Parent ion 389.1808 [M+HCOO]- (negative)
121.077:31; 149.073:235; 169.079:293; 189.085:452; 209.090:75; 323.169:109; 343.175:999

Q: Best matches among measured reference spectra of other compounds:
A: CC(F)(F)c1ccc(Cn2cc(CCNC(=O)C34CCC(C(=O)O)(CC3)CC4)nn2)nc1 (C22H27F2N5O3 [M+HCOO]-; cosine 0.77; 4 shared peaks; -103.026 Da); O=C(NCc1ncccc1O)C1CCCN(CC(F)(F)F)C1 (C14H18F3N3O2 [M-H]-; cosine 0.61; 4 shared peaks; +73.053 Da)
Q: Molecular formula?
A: C16H23F3N4O
Q: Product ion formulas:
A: 343.175 C16H22F3N4O-; 323.169 C16H21F2N4O-; 189.085 C8H11F2N2O-; 121.077 C7H9N2-
Q: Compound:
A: N-[(4,5,6,7-tetrahydro-2H-indazol-3-yl)methyl]-1-(2,2,2-trifluoroethyl)piperidine-3-carboxamide
Q: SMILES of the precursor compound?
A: O=C(NCc1[nH]nc2c1CCCC2)C1CCCN(CC(F)(F)F)C1
Q: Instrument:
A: Bruker timsTOF Pro 2
Q: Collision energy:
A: 20/40/60 eV combined
Q: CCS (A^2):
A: 191.5
